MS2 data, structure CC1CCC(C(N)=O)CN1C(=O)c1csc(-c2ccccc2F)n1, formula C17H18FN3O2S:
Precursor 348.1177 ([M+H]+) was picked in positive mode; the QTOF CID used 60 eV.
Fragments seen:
84.9754 / 0.06
107.0300 / 0.05
134.0411 / 0.57
146.0407 / 0.08
151.0020 / 0.12
158.0063 / 0.03 <C9H4NS+>
178.0131 / 1.00 <C9H5FNS+>
206.0079 / 0.76 <C10H5FNOS+>
